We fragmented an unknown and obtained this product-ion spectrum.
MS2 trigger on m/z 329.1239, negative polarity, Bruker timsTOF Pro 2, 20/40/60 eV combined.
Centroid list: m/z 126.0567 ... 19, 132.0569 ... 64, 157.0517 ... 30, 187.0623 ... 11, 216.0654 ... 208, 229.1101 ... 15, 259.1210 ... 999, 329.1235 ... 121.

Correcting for [M-H]-, the parent compound comes out at 329.1239 + 1.0073 = 330.1312 Da.
Taking C14H17F3N4O2 from the 59 candidates at 10 ppm (+2.5 ppm error, RDBE 7).
Fragments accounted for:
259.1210 C13H15N4O2-, loss of CHF3
132.0569 C7H6N3-, loss of C7H10F3NO2
The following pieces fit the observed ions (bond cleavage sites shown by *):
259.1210 *C(O)C(NC(=O)c1cnc2n[nH]c(C)c2c1)C(C)C
132.0569 *c1cnc2n[nH]c(C)c2c1
Everything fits c1nc2n[nH]c(C)c2cc1C(=O)NC(C(C)C)C(O)C(F)(F)F, a C14H17F3N4O2 molecule.
